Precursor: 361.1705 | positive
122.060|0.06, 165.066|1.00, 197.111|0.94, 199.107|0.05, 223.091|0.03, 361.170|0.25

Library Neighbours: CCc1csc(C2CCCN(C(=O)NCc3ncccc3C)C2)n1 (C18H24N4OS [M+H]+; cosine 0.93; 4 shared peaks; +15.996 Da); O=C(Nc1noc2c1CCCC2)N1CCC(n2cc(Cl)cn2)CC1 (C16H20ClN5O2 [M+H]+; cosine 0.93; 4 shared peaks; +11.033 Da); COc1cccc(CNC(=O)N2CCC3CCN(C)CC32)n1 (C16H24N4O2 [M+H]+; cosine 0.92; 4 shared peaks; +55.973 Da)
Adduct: [M+H]+
Candidate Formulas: C9H26FN8O2PS (+3.1 ppm), C12H23F3N4O5 (+3.2 ppm), C18H24N4O2S (+3.4 ppm), C17H23F3N2O3 (-7.9 ppm), C19H25N2O3P (+8.2 ppm); 73 CHNOPSFCl formulas within 10 ppm
Formula: C18H24N4O2S
Fragments: 197.111 C10H17N2S+, 165.066 C8H9N2O2+, 122.060 C7H8NO+
Name: 3-(4-ethyl-1,3-thiazol-2-yl)-N-[(6-methoxypyridin-2-yl)methyl]piperidine-1-carboxamide
Smiles: CCc1csc(C2CCCN(C(=O)NCc3cccc(OC)n3)C2)n1
Instrument: Bruker timsTOF Pro 2
Collision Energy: 20 eV
Ccs: 179.7
